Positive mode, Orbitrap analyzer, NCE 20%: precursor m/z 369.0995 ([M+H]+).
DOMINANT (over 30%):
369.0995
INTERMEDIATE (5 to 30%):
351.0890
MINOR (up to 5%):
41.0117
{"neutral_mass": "368.0921", "formula": "C18H13FN4O4", "fragments": "351.0890 C18H12FN4O3+", "smiles": "O=C(O)c1ccc(Nc2nc(Nc3cccc(C(=O)O)c3)ncc2F)cc1"}
